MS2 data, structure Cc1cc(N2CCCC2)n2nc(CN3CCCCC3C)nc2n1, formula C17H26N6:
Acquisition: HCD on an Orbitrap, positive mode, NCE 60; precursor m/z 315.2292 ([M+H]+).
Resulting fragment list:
strong (>30%): 112.1115
medium (5-30%): 44.0492 55.0539
weak (<5%): 84.0803 83.0850
